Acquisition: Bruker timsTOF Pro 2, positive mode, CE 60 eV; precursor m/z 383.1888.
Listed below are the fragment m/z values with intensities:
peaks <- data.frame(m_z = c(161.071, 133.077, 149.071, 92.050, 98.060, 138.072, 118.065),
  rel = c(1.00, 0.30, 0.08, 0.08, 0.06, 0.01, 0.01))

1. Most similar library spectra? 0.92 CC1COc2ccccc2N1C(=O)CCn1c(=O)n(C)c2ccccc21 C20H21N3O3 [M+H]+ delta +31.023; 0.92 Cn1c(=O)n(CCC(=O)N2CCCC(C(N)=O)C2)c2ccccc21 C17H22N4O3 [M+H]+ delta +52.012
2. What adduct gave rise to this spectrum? [M+H]+
3. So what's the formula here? C21H23FN4O2
4. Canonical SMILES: Cn1c(=O)n(CCC(=O)N2CCNCC2c2cccc(F)c2)c2ccccc21
